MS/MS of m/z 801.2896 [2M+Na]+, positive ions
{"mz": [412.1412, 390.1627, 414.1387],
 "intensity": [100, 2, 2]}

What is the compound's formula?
C20H24ClN3O3
Instrument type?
Bruker timsTOF Pro 2
CE:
40 eV
CCS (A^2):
277.6
